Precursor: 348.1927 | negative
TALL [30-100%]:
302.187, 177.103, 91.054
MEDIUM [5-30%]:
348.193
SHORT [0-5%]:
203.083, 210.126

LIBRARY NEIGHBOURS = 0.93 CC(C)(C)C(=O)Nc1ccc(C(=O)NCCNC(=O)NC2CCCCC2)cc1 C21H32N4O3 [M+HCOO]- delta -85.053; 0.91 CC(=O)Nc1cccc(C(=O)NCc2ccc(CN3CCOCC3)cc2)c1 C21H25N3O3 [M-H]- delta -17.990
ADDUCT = [M+HCOO]-
CANDIDATE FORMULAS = C17H25N3O2 (-0.6 ppm), C12H26ClN7 (+2.2 ppm), C15H30NO3P (-6.0 ppm), C16H30ClNO2 (-6.6 ppm); 10 CHNOPSFCl formulas within 10 ppm
FORMULA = C17H25N3O2
FRAGMENTS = 302.187 C17H24N3O2-; 203.083 C11H11N2O2-; 177.103 C10H13N2O-; 91.054 C7H7-
GROUPS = amide; urea; benzene ring
SMILES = CC1CCCC1NC(=O)NCCNC(=O)Cc1ccccc1
INSTRUMENT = Bruker timsTOF Pro 2
COLLISION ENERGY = 20/40/60 eV combined
CCS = 200.3
